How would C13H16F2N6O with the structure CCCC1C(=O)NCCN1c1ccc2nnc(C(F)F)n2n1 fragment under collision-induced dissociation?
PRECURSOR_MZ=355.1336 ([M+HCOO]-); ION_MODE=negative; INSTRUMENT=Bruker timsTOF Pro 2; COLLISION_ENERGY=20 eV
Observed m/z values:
30-100%: 309.1279 [C13H15F2N6O-]
5-30%: 266.1226 [C12H14F2N5-] 169.0340 [C6H3F2N4-]
0-5%: 198.1044
